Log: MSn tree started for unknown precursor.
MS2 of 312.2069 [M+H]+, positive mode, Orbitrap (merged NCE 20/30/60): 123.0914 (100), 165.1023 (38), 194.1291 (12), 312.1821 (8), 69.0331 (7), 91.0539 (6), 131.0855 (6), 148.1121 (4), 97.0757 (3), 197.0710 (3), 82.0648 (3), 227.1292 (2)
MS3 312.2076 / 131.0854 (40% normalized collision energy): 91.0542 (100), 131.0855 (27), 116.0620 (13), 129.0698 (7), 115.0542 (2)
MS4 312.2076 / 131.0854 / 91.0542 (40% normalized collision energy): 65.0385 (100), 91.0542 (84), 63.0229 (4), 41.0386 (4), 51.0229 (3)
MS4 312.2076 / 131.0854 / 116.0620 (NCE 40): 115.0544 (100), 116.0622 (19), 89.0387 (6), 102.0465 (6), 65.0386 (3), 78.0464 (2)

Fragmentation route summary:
C19H26N3O+, minus C9H15N3O gives C10H11+, minus C3H4 gives C7H7+
C19H26N3O+, minus C9H15N3O gives C10H11+, minus CH3 gives C9H8+
formula: C19H25N3O
smiles: Cc1n[nH]c(C)c1C(C)CC(=O)N1CC(C)C1c1ccccc1
